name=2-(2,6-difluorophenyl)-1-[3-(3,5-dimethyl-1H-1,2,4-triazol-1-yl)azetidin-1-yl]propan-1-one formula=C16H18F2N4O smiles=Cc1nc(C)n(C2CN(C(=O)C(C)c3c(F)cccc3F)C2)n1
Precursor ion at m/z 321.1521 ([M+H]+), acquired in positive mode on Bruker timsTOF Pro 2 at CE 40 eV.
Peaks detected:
+++, over 30%:
98.072 141.052
++, 5 to 30%:
101.039 121.045 124.088
+, up to 5%:
154.098
